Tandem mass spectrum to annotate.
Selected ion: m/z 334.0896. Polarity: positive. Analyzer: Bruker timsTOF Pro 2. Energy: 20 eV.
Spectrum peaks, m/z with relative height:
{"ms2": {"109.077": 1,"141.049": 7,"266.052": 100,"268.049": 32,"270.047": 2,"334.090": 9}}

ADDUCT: [M+H]+
NEUTRAL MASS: 333.0815
PRECURSOR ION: C15H17ClN5S+
FRAGMENTS: 266.052 C12H13ClN3S+
FORMULA: C15H16ClN5S
RDBE: 10
GROUPS: thioether, benzene ring, imidazole, aryl chloride
SMILES: Cn1c(SCCCn2ccnc2)nnc1-c1cccc(Cl)c1
